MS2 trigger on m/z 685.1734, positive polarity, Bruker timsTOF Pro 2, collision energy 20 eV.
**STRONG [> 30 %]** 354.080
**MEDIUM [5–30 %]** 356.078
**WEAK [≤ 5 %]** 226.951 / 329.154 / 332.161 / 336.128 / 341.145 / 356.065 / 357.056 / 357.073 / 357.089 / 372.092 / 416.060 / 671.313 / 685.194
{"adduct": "[2M+Na]+", "formula": "C14H21NO4S2"}
